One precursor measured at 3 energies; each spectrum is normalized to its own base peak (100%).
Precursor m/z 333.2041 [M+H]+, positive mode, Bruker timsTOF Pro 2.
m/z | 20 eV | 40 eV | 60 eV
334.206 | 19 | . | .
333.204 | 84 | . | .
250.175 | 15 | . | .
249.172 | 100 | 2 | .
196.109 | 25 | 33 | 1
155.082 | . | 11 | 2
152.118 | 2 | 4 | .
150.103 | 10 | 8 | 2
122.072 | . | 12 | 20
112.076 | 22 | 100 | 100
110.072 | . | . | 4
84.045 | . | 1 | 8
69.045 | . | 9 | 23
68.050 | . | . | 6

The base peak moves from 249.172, C13H21N4O+, at the lowest energy to 112.076, C6H10NO+, at the highest.
Annotated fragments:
249.172 C13H21N4O+, 196.109 C9H14N3O2+, 155.082 C7H11N2O2+, 122.072 C6H8N3+, 112.076 C6H10NO+, 69.045 C3H5N2+
Composition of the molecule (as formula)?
C16H24N6O2
Proposed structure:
Cc1noc(C2C(C)OCCN2Cc2nnc(C3CCC3)n2C)n1
